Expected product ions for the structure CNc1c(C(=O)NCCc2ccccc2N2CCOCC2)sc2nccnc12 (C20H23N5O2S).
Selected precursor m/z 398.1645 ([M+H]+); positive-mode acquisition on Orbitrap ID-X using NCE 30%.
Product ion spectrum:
**High (>30%)** 192.0228, 233.1288
**Mid (5-30%)** 190.1228, 207.1495
**Low (<5%)** 166.0436
